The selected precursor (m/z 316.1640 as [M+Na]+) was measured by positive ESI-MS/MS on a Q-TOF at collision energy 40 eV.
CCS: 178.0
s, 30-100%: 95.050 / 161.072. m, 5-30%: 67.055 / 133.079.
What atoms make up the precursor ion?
C15H23N3NaO3+
Fragment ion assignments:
161.072 C9H9N2O+; 95.050 C6H7O+; 67.055 C5H7+
Elemental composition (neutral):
C15H23N3O3
How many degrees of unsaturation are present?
6
Can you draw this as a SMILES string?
Cc1nn(C)c(C)c1C(=O)N1CCCC(CCC(=O)O)C1
